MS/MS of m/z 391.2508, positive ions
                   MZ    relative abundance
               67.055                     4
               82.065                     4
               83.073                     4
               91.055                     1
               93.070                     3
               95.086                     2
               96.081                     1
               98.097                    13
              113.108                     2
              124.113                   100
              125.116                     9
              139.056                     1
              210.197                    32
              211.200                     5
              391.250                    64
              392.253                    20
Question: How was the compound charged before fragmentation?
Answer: [M+H]+
Question: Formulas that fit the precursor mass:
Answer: C21H31FN4O2 (+1.1 ppm), C11H32F2N10OS (-3.6 ppm), C20H36ClFN2O2 (-3.6 ppm), C14H28F2N10O (+5.0 ppm); 39 CHNOPSFCl formulas within 10 ppm
Question: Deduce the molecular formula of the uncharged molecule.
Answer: C21H31FN4O2
Question: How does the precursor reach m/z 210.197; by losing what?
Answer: C9H8FNO2
Question: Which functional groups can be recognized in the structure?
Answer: methoxy; tertiary amine; urea; benzene ring; piperidine; piperazine; pyrrolidine
Question: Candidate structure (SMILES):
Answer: COc1ccc(CNC(=O)N2CCN(C3CC4CCC(C3)N4C)CC2)cc1F
Question: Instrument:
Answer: Bruker timsTOF Pro 2
Question: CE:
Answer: 20/40/60 eV combined
Question: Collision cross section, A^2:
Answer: 182.4
